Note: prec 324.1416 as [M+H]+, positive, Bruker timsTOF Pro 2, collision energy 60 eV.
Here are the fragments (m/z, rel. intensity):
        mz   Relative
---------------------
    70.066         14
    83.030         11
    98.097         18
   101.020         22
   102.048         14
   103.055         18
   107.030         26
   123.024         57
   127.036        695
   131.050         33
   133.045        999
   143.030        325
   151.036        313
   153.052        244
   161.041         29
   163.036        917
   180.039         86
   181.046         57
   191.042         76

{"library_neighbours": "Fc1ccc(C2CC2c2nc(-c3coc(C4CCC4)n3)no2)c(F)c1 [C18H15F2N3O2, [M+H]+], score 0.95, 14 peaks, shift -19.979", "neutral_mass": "323.1333", "formula": "C17H19F2NO3", "name": "3-{N-cyclopropyl-1-[2-(2,3-difluorophenyl)cyclopropyl]formamido}-2-methylpropanoic acid", "smiles": "CC(CN(C(=O)C1CC1c1cccc(F)c1F)C1CC1)C(=O)O"}
